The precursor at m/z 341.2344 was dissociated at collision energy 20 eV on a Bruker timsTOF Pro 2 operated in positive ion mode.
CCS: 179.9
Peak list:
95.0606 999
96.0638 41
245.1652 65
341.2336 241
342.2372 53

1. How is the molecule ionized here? [M+H]+
2. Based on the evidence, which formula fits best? C20H28N4O
3. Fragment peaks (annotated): 245.1652 C15H21N2O+; 95.0606 C5H7N2+
4. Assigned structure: C1CCN(C(=O)CCCc2ccccc2)CCN1Cc1cnn(C)c1
